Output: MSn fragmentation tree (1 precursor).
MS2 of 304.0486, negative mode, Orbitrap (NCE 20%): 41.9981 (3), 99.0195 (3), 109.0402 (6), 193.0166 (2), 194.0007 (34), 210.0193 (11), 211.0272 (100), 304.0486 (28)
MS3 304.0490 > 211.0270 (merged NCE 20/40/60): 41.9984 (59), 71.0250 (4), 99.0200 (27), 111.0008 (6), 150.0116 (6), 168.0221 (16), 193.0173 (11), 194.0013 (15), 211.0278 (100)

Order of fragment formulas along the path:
C14H11ClN3O3- -(C5H3NO)-> C9H8ClN2O2-
adduct: [M-H]-
formula: C14H12ClN3O3
smiles: O=C(CNC(=O)c1ccc(Cl)cc1)NN=Cc1ccoc1
